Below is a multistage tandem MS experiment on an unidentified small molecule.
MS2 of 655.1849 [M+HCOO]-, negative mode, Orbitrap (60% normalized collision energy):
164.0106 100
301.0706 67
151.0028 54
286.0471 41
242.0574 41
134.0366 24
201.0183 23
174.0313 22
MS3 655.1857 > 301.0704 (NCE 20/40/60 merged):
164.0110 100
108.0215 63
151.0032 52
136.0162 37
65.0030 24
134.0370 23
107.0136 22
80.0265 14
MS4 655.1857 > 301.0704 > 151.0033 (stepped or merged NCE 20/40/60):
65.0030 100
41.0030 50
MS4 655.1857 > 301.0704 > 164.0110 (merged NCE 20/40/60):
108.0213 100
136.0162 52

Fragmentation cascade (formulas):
C29H35O17- -(C13H22O11)-> C16H13O6- -(C9H10O2)-> C7H3O4-
C29H35O17- -(C13H22O11)-> C16H13O6- -(C8H9O2)-> C8H4O4-
FORMULA: C28H34O15
CLASS: Flavonoid glycosides
NP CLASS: Shikimates and Phenylpropanoids > Flavonoids
NAME: hesperidin
SMILES: COc1ccc(C2CC(=O)c3c(O)cc(OC4OC(COC5OC(C)C(O)C(O)C5O)C(O)C(O)C4O)cc3O2)cc1O
